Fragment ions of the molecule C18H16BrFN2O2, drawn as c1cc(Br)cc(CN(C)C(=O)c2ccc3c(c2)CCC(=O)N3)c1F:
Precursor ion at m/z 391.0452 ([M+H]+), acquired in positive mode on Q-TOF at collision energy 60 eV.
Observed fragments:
91.055:66
104.050:41 = C7H6N+
107.029:173 = C7H4F+
108.037:416 = C7H5F+
117.058:70 = C8H7N+
118.065:247 = C8H8N+
144.068:26 = C9H8N2+
146.060:149 = C9H8NO+
174.055:252 = C10H8NO2+
186.956:999 = C7H5BrF+
187.087:22
Collision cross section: 184.8
